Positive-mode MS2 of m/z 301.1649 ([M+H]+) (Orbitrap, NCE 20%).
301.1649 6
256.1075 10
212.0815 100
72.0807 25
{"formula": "C16H20N4O2", "smiles": "Cc1nn2c3ccccc3n(C)c2c1C(=O)OCCN(C)C", "name": "2-(dimethylamino)ethyl 2,4-dimethyl-4H-pyrazolo[1,5-a]benzimidazole-3-carboxylate"}
